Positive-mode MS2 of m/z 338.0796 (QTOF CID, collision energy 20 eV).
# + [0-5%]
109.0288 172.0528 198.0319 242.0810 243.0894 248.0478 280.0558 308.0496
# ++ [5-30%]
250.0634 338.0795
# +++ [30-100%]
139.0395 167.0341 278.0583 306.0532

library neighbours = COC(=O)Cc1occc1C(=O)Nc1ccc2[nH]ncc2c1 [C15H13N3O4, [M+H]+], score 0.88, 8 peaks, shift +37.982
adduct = [M+H]+
neutral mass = 337.0717
candidate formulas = C11H19ClF3NO3S (-0.9 ppm), C16H16ClNO5 (+1.8 ppm), C14H12F5NO3 (-4.2 ppm), C15H17ClN3O2P (-7.0 ppm); 91 CHNOPSFCl formulas within 10 ppm
formula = C16H16ClNO5
precursor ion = C16H17ClNO5+
fragments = 306.0532 C15H13ClNO4+, 278.0583 C14H13ClNO3+, 250.0634 C13H13ClNO2+, 172.0528 C8H11ClNO+, 167.0341 C8H7O4+, 139.0395 C7H7O3+
smiles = COC(=O)Cc1occc1C(=O)N(C)c1ccc(OC)c(Cl)c1
name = methyl 2-{3-[(3-chloro-4-methoxyphenyl)(methyl)carbamoyl]furan-2-yl}acetate
